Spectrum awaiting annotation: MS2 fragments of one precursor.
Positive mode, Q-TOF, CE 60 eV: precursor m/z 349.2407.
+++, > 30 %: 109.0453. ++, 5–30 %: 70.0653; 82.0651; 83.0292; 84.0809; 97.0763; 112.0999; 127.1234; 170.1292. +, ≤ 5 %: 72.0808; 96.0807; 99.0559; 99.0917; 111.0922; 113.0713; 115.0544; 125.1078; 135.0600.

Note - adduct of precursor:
[M+H]+
Anyone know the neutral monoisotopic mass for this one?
348.2325
Any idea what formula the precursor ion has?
C19H30FN4O+
Diagnostic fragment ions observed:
109.0453 = fluorobenzyl
Molecular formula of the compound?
C19H29FN4O
Output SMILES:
CN1CCN(C)C(CNC(=O)NC(c2ccc(F)cc2)C2CCC2)C1
